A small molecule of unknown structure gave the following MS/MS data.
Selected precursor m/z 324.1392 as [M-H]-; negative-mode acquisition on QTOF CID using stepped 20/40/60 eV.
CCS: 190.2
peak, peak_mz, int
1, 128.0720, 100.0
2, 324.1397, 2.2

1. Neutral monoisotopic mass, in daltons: 325.1460
2. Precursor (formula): C15H22N3O3S-
3. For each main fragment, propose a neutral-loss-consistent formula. 128.0720 C6H10NO2-
4. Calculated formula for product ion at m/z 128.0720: C6H10NO2-
5. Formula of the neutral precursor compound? C15H23N3O3S
6. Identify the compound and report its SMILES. CC(C)(C)c1csc(CNC(=O)N2CCC(C(=O)O)CC2)n1
